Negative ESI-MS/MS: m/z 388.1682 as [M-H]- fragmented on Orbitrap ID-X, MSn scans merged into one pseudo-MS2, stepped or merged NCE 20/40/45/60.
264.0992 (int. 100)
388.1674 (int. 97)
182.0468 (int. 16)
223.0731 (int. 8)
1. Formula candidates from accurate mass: C13H32N3O6PS (+1.4 ppm), C21H20FN7 (-2.4 ppm), C17H28ClF4NO2 (+2.6 ppm); 47 CHNOPSFCl formulas within 5 ppm
2. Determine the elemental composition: C21H20FN7
3. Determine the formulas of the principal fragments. 264.0992 C13H10N7-; 182.0468 C9H4N5-
4. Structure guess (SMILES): CC(Nc1cc(-c2cnn(C)c2)cc(Nc2cnccn2)n1)c1ccc(F)cc1
5. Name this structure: ilginatinib
